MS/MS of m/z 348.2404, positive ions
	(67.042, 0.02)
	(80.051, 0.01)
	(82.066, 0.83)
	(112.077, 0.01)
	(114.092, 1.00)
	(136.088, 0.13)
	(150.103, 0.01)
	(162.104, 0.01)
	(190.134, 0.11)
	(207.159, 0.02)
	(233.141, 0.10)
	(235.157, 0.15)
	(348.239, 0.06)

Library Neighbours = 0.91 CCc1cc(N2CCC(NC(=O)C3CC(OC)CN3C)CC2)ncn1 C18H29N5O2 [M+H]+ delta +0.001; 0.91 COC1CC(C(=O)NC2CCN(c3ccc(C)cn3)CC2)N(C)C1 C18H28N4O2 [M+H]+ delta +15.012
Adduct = [M+H]+
Formula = C18H29N5O2
Groups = amide, methoxy, tertiary amine, piperidine, pyrrolidine, pyrimidine
Smiles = COC1CC(C(=O)NC2CCN(c3cc(C)nc(C)n3)CC2)N(C)C1
Instrument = Bruker timsTOF Pro 2
Collision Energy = 40 eV
Ccs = 191.4
